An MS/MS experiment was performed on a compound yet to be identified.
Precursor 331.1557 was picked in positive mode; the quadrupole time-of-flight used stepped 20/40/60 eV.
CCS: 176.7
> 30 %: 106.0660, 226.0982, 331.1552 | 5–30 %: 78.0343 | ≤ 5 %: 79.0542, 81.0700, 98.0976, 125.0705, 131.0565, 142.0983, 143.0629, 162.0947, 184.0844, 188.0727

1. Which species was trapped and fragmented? [M+H-H2O]+
2. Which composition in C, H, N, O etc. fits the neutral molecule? C20H20N4O2
3. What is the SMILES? Cc1cc(=O)c(C(=O)Nc2ccccc2NCCc2ccccn2)c[nH]1
